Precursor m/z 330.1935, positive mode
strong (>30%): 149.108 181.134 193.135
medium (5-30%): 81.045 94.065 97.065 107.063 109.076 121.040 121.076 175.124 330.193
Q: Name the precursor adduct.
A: [M+H]+
Q: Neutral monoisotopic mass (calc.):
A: 329.1852
Q: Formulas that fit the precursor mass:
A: C9H25ClFN9O (+2.3 ppm), C16H28ClN3O2 (-2.4 ppm), C17H23N5O2 (+3.2 ppm), C17H31NOS2 (+4.6 ppm), C13H29ClFN3O3 (-5.8 ppm); 25 CHNOPSFCl formulas within 10 ppm
Q: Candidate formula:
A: C17H23N5O2
Q: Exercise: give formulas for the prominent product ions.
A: 193.135 C11H17N2O+, 181.134 C10H17N2O+, 149.108 C9H13N2+
Q: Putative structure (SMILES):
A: CCn1cc(C2OCCCC2CNC(=O)c2cncnc2C)cn1
Q: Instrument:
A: Bruker timsTOF Pro 2
Q: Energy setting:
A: stepped 20/40/60 eV
Q: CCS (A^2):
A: 184.9
